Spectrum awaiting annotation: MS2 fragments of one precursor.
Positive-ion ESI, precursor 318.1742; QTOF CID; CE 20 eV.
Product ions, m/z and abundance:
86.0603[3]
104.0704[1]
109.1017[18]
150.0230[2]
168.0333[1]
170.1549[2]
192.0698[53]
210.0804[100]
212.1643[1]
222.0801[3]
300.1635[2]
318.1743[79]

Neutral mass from [M+H]+: 318.1742 - 1.0073 = 317.1669 Da.
Taking C15H27NO4S from the 23 candidates at 10 ppm (+2.7 ppm error, RDBE 3).
Formulas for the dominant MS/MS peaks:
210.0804 C7H16NO4S+, loss of C8H12
192.0698 C7H14NO3S+, loss of C8H14O
109.1017 C8H13+, loss of C7H15NO4S
86.0603 C4H8NO+, loss of C11H20O3S
These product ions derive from C1N(C(=O)CS(=O)(=O)C(C)C)CCOC12CCCCCC2, molecular formula C15H27NO4S.
